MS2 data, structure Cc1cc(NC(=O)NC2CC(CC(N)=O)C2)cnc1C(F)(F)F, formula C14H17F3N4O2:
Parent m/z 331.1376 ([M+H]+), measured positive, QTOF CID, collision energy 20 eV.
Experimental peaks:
质荷比       相对强度
112.076   75
129.103   8
138.056   7
155.082   22
157.058   3
177.064   100
203.044   42
227.999   6
285.020   40
314.112   18
331.138   91
CCS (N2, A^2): 173.0
